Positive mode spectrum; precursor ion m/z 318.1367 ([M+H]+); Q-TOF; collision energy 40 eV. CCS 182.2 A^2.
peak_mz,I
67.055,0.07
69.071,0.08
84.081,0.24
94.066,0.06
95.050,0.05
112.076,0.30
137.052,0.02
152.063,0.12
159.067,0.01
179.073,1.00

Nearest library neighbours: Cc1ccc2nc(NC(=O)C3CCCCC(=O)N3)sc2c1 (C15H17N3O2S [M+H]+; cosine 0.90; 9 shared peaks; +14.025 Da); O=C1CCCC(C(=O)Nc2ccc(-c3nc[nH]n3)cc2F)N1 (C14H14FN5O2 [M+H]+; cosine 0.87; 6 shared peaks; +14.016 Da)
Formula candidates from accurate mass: C15H16FN5O2 (+2.0 ppm), C14H20FNO6 (+6.2 ppm), C11H22ClF2N3O3 (-7.4 ppm), C17H19NO5 (+9.8 ppm); 43 CHNOPSFCl formulas within 10 ppm
Neutral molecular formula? C15H16FN5O2
Fragmentation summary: 179.073 C8H8FN4+; 112.076 C6H10NO+; 84.081 C5H10N+; 69.071 C5H9+; 67.055 C5H7+
Output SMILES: O=C1CCCCC(C(=O)Nc2ccc(-c3nc[nH]n3)cc2F)N1
